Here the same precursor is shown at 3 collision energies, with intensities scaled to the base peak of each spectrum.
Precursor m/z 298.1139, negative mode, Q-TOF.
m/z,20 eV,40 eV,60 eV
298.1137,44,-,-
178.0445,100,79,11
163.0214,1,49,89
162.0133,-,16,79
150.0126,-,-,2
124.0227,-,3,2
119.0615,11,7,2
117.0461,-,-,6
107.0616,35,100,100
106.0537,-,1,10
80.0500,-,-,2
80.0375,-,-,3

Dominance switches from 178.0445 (C8H8N3S-) to 107.0616 (C6H7N2-) across the collision energy range.
What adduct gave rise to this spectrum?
[M-H]-
Molecular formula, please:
C15H17N5S
Structure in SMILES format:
CCc1cc2c(N3CCCC3c3ccn[nH]3)ncnc2s1
